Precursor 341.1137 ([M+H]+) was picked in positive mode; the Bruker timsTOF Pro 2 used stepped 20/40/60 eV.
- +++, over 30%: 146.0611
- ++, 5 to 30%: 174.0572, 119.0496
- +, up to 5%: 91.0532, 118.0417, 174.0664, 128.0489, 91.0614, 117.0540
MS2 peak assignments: 174.0572 C10H8NO2+, 146.0611 C9H8NO+, 119.0496 C8H7O+, 91.0532 C7H7+. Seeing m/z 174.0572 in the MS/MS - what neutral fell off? C8H9NO3. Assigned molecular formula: C18H16N2O5. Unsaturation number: 12. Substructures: carboxylic acid, amide, lactam, benzene ring. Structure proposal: O=C(O)COc1cccc(NC(=O)CN2Cc3ccccc3C2=O)c1. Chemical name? 2-{3-[2-(1-oxo-2,3-dihydro-1H-isoindol-2-yl)acetamido]phenoxy}acetic acid.
